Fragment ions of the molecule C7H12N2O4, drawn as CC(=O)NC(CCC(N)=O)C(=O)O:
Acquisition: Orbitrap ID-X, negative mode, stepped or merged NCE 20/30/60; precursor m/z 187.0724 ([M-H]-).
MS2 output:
**DOMINANT (>30%)** 41.9980 / 58.0293 / 125.0713 / 127.0506 / 145.0611 / 169.0610 / 187.0714
**INTERMEDIATE (5-30%)** 83.0609 / 84.0449 / 101.0714 / 109.0401 / 128.0347 / 143.0818
**MINOR (<5%)** 41.0028
